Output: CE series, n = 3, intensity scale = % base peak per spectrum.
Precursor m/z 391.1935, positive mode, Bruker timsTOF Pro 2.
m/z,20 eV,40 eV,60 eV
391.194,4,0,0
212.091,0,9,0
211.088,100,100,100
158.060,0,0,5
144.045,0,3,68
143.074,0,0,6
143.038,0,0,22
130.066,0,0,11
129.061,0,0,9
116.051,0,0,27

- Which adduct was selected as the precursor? [M+H]+
- Write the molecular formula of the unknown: C23H23FN4O
- Name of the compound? 4-{3-[4-(4-fluorophenyl)piperazine-1-carbonyl]-1H-indol-1-yl}butanenitrile
- Structure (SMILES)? N#CCCCn1cc(C(=O)N2CCN(c3ccc(F)cc3)CC2)c2ccccc21
